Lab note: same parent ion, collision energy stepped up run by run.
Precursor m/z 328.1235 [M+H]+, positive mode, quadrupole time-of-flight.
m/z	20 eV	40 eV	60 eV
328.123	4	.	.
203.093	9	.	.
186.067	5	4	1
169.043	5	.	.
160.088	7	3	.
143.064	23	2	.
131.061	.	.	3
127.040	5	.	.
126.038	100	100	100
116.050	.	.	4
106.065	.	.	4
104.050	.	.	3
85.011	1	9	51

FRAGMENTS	143.064 C6H11N2S+; 126.038 C6H8NS+
FORMULA	C16H17N5OS
NAME	1-[1-(2-methyl-1,3-thiazol-4-yl)ethyl]-3-(1-phenyl-1H-pyrazol-4-yl)urea
SMILES	Cc1nc(C(C)NC(=O)Nc2cnn(-c3ccccc3)c2)cs1
